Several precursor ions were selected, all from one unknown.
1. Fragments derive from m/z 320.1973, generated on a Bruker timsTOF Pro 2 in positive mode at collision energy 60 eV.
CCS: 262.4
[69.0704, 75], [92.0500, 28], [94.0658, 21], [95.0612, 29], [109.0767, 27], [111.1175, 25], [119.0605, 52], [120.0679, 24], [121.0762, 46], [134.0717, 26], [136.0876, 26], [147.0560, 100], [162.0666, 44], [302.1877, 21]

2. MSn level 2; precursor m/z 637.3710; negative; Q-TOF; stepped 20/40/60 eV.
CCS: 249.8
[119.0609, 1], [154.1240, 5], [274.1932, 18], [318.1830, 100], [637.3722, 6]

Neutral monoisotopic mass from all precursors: 319.1900 from 320.1973 as [M+H]+; 319.1891 from 637.3710 as [2M-H]-.
Give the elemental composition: C17H25N3O3
Key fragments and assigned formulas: from the [M+H]+ precursor, 162.0666 C8H8N3O+; 147.0560 C8H7N2O+; 121.0762 C7H9N2+; 119.0605 C7H7N2+; 69.0704 C5H9+
What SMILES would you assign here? CC(C)(C(=O)NC1CCCn2nc(C(=O)O)cc21)C1CCCC1
